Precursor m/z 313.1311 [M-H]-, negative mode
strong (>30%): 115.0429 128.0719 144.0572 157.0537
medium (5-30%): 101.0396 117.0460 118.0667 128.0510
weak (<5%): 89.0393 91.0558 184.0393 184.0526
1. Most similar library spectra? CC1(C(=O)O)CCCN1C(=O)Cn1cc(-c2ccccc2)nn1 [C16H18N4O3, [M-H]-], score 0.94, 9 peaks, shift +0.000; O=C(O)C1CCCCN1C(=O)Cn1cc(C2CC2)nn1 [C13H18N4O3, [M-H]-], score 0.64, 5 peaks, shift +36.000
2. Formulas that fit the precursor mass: C16H18N4O3 (+1.5 ppm), C11H19ClN8O (+4.3 ppm), C15H22O7 (+5.8 ppm), C9H15FN10O2 (+6.5 ppm); 40 CHNOPSFCl formulas within 10 ppm
3. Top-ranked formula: C16H18N4O3
4. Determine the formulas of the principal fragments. 184.0526 C10H6N3O-, 144.0572 C8H6N3-, 128.0719 C6H10NO2-
5. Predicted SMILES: O=C(O)C1CCCCN1C(=O)Cn1cc(-c2ccccc2)nn1
6. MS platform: Bruker timsTOF Pro 2
7. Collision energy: 40 eV
8. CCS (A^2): 178.9
